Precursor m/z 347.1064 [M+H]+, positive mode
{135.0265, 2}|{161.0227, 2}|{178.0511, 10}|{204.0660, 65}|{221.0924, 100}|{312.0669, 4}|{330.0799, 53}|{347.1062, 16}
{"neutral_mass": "346.0987", "formula": "C17H18N2O4S", "neutral_losses": "H3N (ammonia) to 330.0799", "smiles": "NC(=O)c1cccc(OCC(=O)NCCS(=O)c2ccccc2)c1", "instrument": "Bruker timsTOF Pro 2", "collision_energy": "20 eV", "ccs": "173.8"}
